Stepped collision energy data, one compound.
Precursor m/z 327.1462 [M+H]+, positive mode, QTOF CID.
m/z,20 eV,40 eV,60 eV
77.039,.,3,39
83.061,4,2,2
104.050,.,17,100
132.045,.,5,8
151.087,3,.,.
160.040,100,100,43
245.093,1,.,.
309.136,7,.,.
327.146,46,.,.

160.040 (C9H6NO2+) dominates at low energy and 104.050 (C7H6N+) at high energy.
fragments: 160.040 C9H6NO2+; 104.050 C7H6N+; 77.039 C6H5+
formula: C17H18N4O3
smiles: Cc1cnn(C2C(O)CC2NC(=O)c2ccc3nc(C)oc3c2)c1
name: N-[(1S,2R,3R)-3-hydroxy-2-(4-methyl-1H-pyrazol-1-yl)cyclobutyl]-2-methyl-1,3-benzoxazole-6-carboxamide
